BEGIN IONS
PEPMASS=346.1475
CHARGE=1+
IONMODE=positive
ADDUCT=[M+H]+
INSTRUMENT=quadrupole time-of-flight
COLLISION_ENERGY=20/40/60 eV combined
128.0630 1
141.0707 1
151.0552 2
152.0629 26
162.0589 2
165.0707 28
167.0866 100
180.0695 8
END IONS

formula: C19H23NO3S
groups: amide; benzene ring
smiles: CCCS(=O)(=O)CC(=O)N(C)Cc1ccccc1-c1ccccc1
